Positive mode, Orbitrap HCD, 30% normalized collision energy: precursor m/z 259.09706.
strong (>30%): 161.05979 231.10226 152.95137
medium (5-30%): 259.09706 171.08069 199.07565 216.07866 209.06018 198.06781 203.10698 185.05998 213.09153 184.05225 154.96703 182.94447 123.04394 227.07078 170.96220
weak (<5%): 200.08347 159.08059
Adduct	[M+H]+
Formula	C15H14O4
Smiles	COc1ccc(C=Cc2cc(OC)cc(=O)o2)cc1
Name	Yangonin
Main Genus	Piper
